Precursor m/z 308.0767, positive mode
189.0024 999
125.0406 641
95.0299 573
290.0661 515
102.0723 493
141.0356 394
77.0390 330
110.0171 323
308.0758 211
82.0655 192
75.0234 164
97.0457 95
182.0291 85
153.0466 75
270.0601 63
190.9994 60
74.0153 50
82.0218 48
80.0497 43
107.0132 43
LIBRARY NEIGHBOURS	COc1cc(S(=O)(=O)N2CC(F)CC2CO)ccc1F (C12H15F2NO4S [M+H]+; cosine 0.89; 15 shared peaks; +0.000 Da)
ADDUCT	[M+H]+
CANDIDATE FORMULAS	C12H15F2NO4S (+1.4 ppm), C9H14ClN5O5 (+3.5 ppm), C12H18FNO3S2 (-5.8 ppm), C8H15ClN7O2P (-6.2 ppm), C10H15ClFN5OS (+7.9 ppm); 57 CHNOPSFCl formulas within 10 ppm
FORMULA	C12H15F2NO4S
DIAGNOSTIC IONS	77.0390 = phenyl
SMILES	C(O)C1CC(F)CN1S(=O)(=O)c1ccc(OC)c(F)c1
INSTRUMENT	Bruker timsTOF Pro 2
COLLISION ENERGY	20/40/60 eV combined
CCS	160.3
